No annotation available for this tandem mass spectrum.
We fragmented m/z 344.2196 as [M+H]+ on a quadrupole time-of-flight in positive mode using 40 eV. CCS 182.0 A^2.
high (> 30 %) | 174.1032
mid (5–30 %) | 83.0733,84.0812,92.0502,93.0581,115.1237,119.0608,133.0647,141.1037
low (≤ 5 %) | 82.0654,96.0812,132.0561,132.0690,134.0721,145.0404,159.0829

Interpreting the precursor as [M+H]+ gives M = 344.2196 - 1.0073, i.e. 343.2123 Da.
The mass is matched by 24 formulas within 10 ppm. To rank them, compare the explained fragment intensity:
C17H25N7O +0.8 ppm, 100%
C21H29NO3 -7.1 ppm, 85%
C19H28F3NO +0.1 ppm, 84%
C14H26FN7O2 -2.6 ppm, 43%
C15H30N5O2P -4.0 ppm, 41%
Second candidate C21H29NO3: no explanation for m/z 141.1037. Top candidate C17H25N7O: C7H13N2O+.
With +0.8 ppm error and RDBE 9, C17H25N7O fits the fragments better than the alternatives.
Interpretation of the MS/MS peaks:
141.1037 C7H13N2O+, loss of C10H13N5
133.0647 C9H9O+, loss of C8H17N7
115.1237 C6H15N2+, loss of C11H11N5O
93.0581 C6H7N+, loss of C11H19N6O
92.0502 C6H6N+, loss of C11H20N6O
84.0812 C5H10N+, loss of C12H16N6O
83.0733 C5H9N+, loss of C12H17N6O
82.0654 C5H8N+, loss of C12H18N6O
Fragmentation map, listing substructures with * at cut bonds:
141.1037 *C(=O)N1CCC(CNC)C1
115.1237 *N1CCC(CNC)C1
83.0733 *CC1CCN(*)C1
82.0654 *CC1CCN(*)C1
The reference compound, CCC(Nc1nnnn1-c1ccccc1)C(=O)N1CCC(CNC)C1, has the formula C17H25N7O.
